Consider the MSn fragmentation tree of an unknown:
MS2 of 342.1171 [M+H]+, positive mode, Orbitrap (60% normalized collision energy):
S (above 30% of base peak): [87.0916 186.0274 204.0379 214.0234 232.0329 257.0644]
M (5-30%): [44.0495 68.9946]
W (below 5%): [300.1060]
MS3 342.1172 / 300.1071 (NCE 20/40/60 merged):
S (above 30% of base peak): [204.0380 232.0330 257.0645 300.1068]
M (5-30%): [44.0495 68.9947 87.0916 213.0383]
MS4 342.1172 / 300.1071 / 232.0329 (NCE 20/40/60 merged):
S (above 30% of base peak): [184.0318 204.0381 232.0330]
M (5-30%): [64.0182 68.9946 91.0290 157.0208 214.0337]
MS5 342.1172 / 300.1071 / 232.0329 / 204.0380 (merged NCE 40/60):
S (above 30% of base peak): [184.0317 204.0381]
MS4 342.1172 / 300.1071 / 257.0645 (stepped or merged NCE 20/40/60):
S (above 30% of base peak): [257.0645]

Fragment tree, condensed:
C14H15F3N5O2+, minus C2H2O gives C12H13F3N5O+, minus CH9FN2 gives C11H4F2N3O+, minus CO gives C10H4F2N3+
C14H15F3N5O2+, minus C2H2O gives C12H13F3N5O+, minus C2H5N gives C10H8F3N4O+
Molecular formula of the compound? C14H14F3N5O2. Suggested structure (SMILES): C(F)(F)(F)c1nc2c(C(=O)N3CCN(C(C)=O)CC3)cncc2[nH]1.
